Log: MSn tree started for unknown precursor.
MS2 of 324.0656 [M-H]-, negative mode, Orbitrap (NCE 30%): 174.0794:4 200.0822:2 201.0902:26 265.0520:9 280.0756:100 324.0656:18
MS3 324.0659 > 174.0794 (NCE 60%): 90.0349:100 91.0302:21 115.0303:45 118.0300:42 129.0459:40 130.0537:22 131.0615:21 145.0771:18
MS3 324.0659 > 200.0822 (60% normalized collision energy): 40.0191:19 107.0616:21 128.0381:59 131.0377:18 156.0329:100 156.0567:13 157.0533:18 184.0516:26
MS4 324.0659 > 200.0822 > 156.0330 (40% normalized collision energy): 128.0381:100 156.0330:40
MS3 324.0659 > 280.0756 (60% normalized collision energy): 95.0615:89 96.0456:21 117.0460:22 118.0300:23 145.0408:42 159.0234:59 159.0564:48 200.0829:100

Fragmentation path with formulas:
C13H14N3O5S- -(CO2)-> C12H14N3O3S-
1. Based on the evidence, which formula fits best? C13H15N3O5S
2. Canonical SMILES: COc1ccc(C(=O)O)c(NS(=O)(=O)c2cn(C)nc2C)c1
